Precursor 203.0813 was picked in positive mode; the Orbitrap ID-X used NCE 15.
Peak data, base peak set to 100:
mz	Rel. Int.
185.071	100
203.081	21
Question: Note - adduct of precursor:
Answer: [M+H]+
Question: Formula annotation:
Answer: C11H10N2O2
Question: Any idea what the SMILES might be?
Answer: Cc1ccn(-c2ccccc2C(=O)O)n1
